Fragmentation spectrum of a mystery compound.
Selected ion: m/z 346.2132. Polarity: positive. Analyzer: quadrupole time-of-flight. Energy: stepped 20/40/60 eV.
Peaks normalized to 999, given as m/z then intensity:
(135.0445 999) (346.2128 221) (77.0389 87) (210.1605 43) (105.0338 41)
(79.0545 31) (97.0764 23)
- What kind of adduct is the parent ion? [M+H]+
- Identify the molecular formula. C19H27N3O3
- Annotated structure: N1(Cc2ccc3c(c2)OCO3)CCN(CC(=O)NC(C)C2CC2)CC1
